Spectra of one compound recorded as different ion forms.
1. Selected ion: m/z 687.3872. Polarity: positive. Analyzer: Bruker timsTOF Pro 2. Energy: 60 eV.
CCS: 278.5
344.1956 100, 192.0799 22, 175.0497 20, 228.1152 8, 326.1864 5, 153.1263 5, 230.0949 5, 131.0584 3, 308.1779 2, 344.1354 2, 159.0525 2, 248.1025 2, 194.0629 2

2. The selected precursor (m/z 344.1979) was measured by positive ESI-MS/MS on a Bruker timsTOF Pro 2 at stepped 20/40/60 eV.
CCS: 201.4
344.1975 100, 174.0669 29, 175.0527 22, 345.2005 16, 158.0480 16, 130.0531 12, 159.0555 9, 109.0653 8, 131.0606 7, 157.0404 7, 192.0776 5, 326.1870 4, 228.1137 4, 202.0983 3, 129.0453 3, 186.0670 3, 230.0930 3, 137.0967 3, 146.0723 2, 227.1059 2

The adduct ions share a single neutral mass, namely 343.1900 from 687.3872 as [2M+H]+; 343.1906 from 344.1979 as [M+H]+.
Question: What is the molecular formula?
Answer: C19H25N3O3
Question: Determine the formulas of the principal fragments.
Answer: from the [M+H]+ precursor, 174.0669 C9H8N3O+; 159.0555 C9H7N2O+; 158.0480 C9H6N2O+; 130.0531 C8H6N2+; 109.0653 C7H9O+
Question: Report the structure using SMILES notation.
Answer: O=C(NC1CCOC2(CCCCC2)C1)c1ccc2[nH]c(CO)nc2c1
